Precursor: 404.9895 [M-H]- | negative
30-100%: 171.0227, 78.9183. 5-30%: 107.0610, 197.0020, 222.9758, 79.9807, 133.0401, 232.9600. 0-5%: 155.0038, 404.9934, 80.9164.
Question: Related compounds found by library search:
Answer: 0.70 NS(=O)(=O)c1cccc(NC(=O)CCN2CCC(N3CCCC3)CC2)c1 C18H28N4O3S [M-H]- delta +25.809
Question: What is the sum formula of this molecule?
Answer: C17H15BrN2O3S
Question: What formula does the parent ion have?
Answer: C17H14BrN2O3S-
Question: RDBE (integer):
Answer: 11
Question: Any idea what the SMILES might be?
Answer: NS(=O)(=O)c1cccc(NC(=O)C2C3Cc4c(Br)cccc4C32)c1
Question: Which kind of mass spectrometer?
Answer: Orbitrap ID-X
Question: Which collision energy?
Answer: NCE 45%
